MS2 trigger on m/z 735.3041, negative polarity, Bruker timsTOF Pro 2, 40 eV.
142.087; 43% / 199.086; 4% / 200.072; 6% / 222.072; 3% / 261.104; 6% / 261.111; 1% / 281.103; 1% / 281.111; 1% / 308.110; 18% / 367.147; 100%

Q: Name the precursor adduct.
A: [2M-H]-
Q: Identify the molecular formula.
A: C18H22F2N2O4
Q: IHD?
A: 8
Q: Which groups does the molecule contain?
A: carboxylic acid, amide, benzene ring, aryl fluoride
Q: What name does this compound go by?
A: 3-[N-cyclopropyl-3-(2,6-difluorophenyl)-3-acetamidopropanamido]-2-methylpropanoic acid
Q: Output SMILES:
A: N(C(C)=O)C(CC(=O)N(CC(C)C(=O)O)C1CC1)c1c(F)cccc1F
